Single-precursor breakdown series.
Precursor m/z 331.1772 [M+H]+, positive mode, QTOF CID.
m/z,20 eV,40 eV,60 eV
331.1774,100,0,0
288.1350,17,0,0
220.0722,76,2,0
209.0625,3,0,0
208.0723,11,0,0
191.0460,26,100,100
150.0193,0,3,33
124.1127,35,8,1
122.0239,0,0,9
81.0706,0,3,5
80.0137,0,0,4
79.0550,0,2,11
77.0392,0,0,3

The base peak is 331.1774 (C17H23N4O3+) when the collision energy is low and 191.0460 (C9H7N2O3+) when it is high.
Fragments	288.1350 C15H18N3O3+, 220.0722 C10H10N3O3+, 208.0723 C9H10N3O3+, 191.0460 C9H7N2O3+, 124.1127 C8H14N+, 79.0550 C6H7+
Formula	C17H22N4O3
Smiles	N1(C)CCC2(CC1)CCN2C(=O)c1c(C)oc2ncn(C)c(=O)c12
